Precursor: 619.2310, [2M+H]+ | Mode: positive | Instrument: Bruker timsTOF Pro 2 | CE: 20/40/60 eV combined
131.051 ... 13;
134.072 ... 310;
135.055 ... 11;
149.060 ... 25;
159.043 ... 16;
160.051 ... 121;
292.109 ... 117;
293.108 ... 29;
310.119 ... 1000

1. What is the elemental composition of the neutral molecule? C17H15N3O3
2. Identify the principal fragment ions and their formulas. 310.119 C17H16N3O3+; 292.109 C17H14N3O2+; 160.051 C8H6N3O+; 134.072 C7H8N3+
3. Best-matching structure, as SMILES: O=C(CCc1ccccc1C(=O)O)Nc1nc2ccccc2[nH]1
4. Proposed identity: 2-{2-[(1H-1,3-benzodiazol-2-yl)carbamoyl]ethyl}benzoic acid
